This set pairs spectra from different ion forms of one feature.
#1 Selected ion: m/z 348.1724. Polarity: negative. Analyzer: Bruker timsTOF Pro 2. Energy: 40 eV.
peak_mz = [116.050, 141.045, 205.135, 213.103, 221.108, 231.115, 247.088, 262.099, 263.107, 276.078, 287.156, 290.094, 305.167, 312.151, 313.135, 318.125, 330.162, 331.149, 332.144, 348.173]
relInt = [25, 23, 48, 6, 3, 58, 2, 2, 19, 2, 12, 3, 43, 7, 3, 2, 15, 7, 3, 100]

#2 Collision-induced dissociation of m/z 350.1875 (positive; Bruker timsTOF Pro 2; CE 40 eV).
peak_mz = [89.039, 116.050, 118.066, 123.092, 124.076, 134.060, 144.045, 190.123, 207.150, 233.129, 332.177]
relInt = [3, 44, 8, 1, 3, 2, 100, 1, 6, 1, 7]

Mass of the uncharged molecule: 349.1797 from 348.1724 as [M-H]-, 349.1802 from 350.1875 as [M+H]+.
formula	C21H23N3O2
fragments	from the [M+H]+ precursor, 332.177 C21H22N3O+; 207.150 C12H19N2O+; 144.045 C9H6NO+; 118.066 C8H8N+; 116.050 C8H6N+
name	N-[3-(2,2-dimethylpropanamido)-4-methylphenyl]-1H-indole-7-carboxamide
smiles	c1(NC(=O)C(C)(C)C)cc(NC(=O)c2cccc3cc[nH]c23)ccc1C
